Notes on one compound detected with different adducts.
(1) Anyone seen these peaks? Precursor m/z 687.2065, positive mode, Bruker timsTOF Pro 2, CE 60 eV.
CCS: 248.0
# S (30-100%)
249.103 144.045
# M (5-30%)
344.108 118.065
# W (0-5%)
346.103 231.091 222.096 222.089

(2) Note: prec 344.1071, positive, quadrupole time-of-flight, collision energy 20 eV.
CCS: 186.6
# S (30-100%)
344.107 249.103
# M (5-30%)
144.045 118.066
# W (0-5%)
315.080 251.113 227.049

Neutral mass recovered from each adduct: 343.0996 from 687.2065 as [2M+H]+, 343.0998 from 344.1071 as [M+H]+.
Question: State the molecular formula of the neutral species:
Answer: C17H17N3O3S
Question: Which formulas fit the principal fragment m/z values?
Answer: from the [M+H]+ precursor, 315.080 C16H15N2O3S+, 249.103 C16H13N2O+, 144.045 C9H6NO+, 118.066 C8H8N+
Question: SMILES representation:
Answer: c1cc(C)c(S(=O)(=O)NC)cc1NC(=O)c1ccc2[nH]ccc2c1
